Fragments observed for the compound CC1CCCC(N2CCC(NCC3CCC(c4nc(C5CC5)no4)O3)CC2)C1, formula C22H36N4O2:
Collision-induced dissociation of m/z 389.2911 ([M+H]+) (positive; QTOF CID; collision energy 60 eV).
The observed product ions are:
79.055 (4, C6H7+), 81.071 (7, C6H9+), 82.066 (5, C5H8N+), 84.082 (100, C5H10N+), 97.102 (66, C7H13+), 98.096 (4, C6H12N+), 124.113 (64, C8H14N+), 180.176 (72, C12H22N+)
